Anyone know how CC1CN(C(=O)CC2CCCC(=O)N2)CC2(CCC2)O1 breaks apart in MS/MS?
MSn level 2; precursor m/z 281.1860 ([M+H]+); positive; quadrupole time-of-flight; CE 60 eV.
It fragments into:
98.0603 1.00, 70.0655 0.44, 114.0914 0.22, 96.0810 0.20, 67.0545 0.18, 124.1118 0.16, 142.1233 0.09, 82.0646 0.07, 94.0642 0.06, 79.0545 0.05, 68.0489 0.05, 84.0807 0.04, 77.0383 0.04, 65.0389 0.04, 80.0509 0.02, 69.0706 0.02
